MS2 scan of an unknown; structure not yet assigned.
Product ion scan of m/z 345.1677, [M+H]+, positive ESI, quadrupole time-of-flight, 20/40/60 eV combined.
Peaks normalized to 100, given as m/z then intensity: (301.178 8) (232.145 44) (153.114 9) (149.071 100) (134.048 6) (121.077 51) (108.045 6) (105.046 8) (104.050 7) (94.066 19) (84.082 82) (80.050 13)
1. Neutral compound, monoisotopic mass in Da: 344.1597
2. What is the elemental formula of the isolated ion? C16H21N6O3+
3. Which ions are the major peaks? 149.071 C8H9N2O+; 121.077 C7H9N2+; 84.082 C5H10N+
4. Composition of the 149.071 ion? C8H9N2O+
5. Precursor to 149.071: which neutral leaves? C8H12N4O2
6. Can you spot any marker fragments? 84.082 = tetrahydropyridinium (piperidine type)
7. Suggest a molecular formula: C16H20N6O3
8. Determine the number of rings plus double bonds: 10
9. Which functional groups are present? carboxylic acid, amide, piperidine, pyrazole
10. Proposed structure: Cn1cc(C2CC2C(=O)N2CCCC(n3cc(C(=O)O)nn3)C2)cn1
